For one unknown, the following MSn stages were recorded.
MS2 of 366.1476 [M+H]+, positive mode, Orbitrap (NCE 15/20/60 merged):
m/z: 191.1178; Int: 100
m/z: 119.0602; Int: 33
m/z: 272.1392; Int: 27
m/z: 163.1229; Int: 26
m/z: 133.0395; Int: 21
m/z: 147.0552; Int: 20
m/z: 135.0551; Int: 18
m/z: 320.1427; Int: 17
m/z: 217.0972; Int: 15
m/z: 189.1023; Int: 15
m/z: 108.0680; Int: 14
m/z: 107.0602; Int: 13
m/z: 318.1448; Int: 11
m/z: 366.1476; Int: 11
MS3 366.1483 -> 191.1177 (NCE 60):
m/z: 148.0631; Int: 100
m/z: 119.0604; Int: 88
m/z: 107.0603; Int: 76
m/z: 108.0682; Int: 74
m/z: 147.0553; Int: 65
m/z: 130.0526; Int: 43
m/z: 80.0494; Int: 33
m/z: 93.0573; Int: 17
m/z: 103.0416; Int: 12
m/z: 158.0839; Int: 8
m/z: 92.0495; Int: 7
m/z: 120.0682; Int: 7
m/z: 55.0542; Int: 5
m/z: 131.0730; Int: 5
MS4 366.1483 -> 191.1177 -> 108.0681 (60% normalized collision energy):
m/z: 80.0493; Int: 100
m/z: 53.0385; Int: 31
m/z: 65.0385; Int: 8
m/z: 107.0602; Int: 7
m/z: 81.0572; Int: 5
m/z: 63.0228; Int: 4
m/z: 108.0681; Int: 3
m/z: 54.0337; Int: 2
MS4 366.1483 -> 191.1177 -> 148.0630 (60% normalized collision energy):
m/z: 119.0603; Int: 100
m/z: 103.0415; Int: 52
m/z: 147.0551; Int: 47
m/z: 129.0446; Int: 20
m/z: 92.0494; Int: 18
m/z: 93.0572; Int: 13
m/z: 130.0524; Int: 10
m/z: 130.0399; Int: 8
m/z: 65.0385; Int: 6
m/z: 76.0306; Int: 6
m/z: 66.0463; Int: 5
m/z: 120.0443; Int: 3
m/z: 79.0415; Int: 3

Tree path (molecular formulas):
C17H24N3O4S+ -(C6H9NO3S)-> C11H15N2O+ -(C5H7O)-> C6H8N2+
C17H24N3O4S+ -(C6H9NO3S)-> C11H15N2O+ -(C3H7)-> C8H8N2O+
- Formula: C17H23N3O4S
- What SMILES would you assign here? CSCCC(NC(=O)N1c2ccccc2NC(=O)C1C(C)C)C(=O)O
